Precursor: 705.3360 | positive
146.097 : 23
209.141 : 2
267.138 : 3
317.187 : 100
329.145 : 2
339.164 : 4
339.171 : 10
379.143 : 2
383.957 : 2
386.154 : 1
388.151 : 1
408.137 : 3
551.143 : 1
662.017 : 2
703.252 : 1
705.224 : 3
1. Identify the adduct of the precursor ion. [2M+Na]+
2. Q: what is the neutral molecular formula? C19H23N3O3
3. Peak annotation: 146.097 C10H12N+
4. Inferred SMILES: C=CCOc1ccc(CN(C)C(=O)c2ccc(=O)n(CCC)n2)cc1
5. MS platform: Bruker timsTOF Pro 2
6. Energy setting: stepped 20/40/60 eV
7. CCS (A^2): 241.2
